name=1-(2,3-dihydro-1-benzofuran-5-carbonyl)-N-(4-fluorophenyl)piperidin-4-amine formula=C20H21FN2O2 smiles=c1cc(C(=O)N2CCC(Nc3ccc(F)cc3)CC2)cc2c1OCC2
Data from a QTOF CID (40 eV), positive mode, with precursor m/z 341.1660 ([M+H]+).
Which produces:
strong (>30%): 147.0437
medium (5-30%): 137.0239 179.0907
CCS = 209.1
